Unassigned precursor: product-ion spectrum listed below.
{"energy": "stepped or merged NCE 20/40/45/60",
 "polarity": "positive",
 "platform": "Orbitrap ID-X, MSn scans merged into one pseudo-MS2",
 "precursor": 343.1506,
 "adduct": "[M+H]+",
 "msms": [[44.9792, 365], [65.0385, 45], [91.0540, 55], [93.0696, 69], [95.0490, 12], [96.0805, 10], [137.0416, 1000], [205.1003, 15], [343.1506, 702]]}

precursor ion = C16H27N2O2S2+
diagnostic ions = 91.0540 = benzyl/tropylium
formula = C16H26N2O2S2
groups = tertiary amine; sulfonamide; thioether; benzene ring; piperidine
smiles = CCS(=O)(=O)NCC1CCN(Cc2ccccc2SC)CC1
